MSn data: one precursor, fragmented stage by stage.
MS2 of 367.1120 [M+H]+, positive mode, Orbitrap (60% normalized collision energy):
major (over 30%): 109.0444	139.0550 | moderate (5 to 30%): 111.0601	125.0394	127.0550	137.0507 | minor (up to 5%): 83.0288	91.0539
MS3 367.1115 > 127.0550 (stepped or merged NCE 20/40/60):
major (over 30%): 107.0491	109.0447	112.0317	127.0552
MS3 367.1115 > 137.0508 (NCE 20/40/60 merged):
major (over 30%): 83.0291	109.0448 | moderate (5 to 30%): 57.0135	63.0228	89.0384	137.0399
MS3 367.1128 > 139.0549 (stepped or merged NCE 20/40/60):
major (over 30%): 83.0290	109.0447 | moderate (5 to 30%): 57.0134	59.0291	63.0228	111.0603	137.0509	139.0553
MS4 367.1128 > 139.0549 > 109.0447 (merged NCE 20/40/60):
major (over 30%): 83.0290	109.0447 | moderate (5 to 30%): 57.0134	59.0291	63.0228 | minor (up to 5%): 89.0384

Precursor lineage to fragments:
C17H20FN2O4S+ -(C10H12N2O3S)-> C7H8FO+
C17H20FN2O4S+ -(C9H12N2O3S)-> C8H8FO+ -(CH2O)-> C7H6F+
{"formula": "C17H19FN2O4S", "smiles": "COc1ccc(Cn2cccc(S(=O)(=O)N3CCCC3)c2=O)cc1F", "name": "1-[(3-FLUORO-4-METHOXYPHENYL)METHYL]-3-(PYRROLIDINE-1-SULFONYL)-1,2-DIHYDROPYRIDIN-2-ONE"}
